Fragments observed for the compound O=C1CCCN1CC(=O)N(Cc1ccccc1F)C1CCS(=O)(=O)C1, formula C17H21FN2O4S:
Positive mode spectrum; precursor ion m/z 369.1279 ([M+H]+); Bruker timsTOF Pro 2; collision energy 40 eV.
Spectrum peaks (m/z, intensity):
70.066 8
98.060 100
109.045 47
126.055 8
